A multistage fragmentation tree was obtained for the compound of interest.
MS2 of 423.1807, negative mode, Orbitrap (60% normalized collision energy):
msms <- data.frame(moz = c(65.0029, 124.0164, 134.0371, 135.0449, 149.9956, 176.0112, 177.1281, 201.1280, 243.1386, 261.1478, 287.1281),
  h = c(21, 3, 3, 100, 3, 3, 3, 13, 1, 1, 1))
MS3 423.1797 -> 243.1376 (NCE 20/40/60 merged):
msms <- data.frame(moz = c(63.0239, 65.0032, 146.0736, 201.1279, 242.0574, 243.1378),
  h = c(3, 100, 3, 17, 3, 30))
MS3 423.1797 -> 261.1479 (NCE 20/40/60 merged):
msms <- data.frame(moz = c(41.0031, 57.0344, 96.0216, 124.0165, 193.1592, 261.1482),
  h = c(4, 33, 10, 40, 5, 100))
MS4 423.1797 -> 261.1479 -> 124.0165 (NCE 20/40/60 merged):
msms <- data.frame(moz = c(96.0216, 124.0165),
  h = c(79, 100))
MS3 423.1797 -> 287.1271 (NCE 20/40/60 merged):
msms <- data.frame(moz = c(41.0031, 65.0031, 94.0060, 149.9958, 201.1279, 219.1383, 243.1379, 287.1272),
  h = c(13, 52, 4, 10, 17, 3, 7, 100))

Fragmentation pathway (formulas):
C25H27O6- -(C9H8O4)-> C16H19O2-
C25H27O6- -(C9H6O3)-> C16H21O3- -(C10H17)-> C6H4O3-
C25H27O6- -(C8H8O2)-> C17H19O4-
Which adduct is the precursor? [M-H]-
Anyone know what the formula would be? C25H28O6
Title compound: Nymphaeol a
Structure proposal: CC(C)=CCCC(C)=CCc1c(O)cc2c(c1O)C(=O)CC(c1ccc(O)c(O)c1)O2
Which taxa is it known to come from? Paulownia tomentosa, Schizolaena hystrix, Macaranga alnifolia, Macaranga tanarius
